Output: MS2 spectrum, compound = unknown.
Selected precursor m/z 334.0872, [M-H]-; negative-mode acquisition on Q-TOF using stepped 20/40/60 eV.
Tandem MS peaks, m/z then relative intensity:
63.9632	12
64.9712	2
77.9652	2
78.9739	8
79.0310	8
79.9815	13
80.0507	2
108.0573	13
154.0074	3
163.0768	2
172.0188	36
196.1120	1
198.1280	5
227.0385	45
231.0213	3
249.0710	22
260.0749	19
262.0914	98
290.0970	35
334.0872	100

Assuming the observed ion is [M-H]-, M is 334.0872 + 1.0073 = 335.0945 Da.
Mass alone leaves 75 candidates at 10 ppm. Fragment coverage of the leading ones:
C15H17N3O4S +1.5 ppm, 99%
C12H18FN3O5S -1.9 ppm, 99%
C10H18ClN7O2S +4.0 ppm, 99%
C9H18N7O3PS +4.6 ppm, 99%
Tie-break: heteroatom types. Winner C15H17N3O4S (+1.5 ppm, RDBE 9); runner-up C12H18FN3O5S needs more element kinds.
Reading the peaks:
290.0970 C14H16N3O2S-, loss of carbon dioxide (CO2)
227.0385 C10H11O4S-, loss of C5H5N3
172.0188 C5H6N3O2S-, loss of C10H10O2
108.0573 C5H6N3-, loss of C10H10O4S
79.9815 H2NO2S-, loss of C15H14N2O2
79.0310 C4H3N2-, loss of C11H13NO4S
63.9632 O2S-, loss of C15H16N3O2
Matched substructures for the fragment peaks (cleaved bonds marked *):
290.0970 *c1ccc(C(C)C)c(S(=O)(=O)NCc2cccnn2)c1
227.0385 *S(=O)(=O)c1cc(C(=O)O)ccc1C(C)C
172.0188 *S(=O)(=O)NCc1cccnn1
108.0573 *NCc1cccnn1
Assigned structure CC(C)c1ccc(C(=O)O)cc1S(=O)(=O)NCc1cccnn1; molecular formula C15H17N3O4S.
